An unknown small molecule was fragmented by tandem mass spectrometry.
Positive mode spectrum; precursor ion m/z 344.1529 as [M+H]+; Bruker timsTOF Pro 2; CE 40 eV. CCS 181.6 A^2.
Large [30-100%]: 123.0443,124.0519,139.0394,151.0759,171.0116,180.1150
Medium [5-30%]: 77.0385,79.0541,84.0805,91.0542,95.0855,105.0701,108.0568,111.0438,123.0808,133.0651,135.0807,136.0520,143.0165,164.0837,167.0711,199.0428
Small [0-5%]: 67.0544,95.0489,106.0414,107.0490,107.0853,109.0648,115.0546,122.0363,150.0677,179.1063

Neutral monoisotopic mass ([M+H]+): 344.1529 - 1.0073 = 343.1456 Da
49 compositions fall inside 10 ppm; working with C16H25NO5S (+0.8 ppm; RDBE 5).
Fragment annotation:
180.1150 C11H16O2+, loss of C5H10NO3S
151.0759 C9H11O2+, loss of C7H15NO3S
133.0651 C9H9O+, loss of C7H17NO4S
123.0808 C8H11O+, loss of C8H15NO4S
105.0701 C8H9+, loss of C8H17NO5S
Structural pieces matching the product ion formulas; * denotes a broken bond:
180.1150 *c1cc(OCC)c(C)cc1OCC
Our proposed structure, CCOc1cc(S(=O)(=O)NCC2CCCO2)c(OCC)cc1C, matches the formula C16H25NO5S.
